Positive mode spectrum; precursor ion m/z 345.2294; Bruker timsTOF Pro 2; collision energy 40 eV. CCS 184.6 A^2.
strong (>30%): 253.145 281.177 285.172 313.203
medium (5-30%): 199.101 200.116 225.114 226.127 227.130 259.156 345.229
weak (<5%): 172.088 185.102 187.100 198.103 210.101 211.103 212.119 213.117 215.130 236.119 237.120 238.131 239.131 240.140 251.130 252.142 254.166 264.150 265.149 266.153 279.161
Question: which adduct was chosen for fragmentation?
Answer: [M+H]+
Question: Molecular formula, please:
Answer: C19H28N4O2
Question: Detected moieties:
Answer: methoxy; aniline nitrogen; nitrile; pyridine; piperidine
Question: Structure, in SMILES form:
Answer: COC1CCCN(c2cc(C)nc(N3CCCC(OC)C3)c2C#N)C1
